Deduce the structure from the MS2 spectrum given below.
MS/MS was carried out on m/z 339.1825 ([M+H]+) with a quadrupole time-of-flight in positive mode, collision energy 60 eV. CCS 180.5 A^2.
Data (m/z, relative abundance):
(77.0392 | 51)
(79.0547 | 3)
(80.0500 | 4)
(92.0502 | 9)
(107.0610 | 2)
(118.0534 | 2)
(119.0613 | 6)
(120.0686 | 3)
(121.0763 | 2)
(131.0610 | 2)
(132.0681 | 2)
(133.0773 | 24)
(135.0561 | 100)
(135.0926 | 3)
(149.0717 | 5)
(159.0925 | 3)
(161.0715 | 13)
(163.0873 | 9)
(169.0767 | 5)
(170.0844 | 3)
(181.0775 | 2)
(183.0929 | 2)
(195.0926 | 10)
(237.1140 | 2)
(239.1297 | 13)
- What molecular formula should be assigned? C19H22N4O2
- Structure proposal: CCn1nc(C2CC2)cc1C(=O)N1CCC(=O)N(C)c2ccccc21
- Common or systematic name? 5-(3-cyclopropyl-1-ethyl-1H-pyrazole-5-carbonyl)-1-methyl-2,3,4,5-tetrahydro-1H-1,5-benzodiazepin-2-one
